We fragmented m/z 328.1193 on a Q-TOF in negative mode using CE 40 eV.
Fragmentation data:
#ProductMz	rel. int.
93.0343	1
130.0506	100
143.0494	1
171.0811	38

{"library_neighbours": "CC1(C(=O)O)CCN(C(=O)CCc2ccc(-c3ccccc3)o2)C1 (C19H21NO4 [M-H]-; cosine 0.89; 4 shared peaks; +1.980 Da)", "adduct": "[M-H]-", "candidate_formulas": "C14H15F4N5 (+0.7 ppm), C18H19NO5 (+0.8 ppm), C10H20FN3O8 (+9.5 ppm); 49 CHNOPSFCl formulas within 10 ppm", "formula": "C18H19NO5", "fragments": "171.0811 C12H11O-; 130.0506 C5H8NO3-", "smiles": "O=C(O)C1CN(C(=O)CCc2ccc(-c3ccccc3)o2)CCO1", "name": "4-[3-(5-phenylfuran-2-yl)propanoyl]morpholine-2-carboxylic acid"}
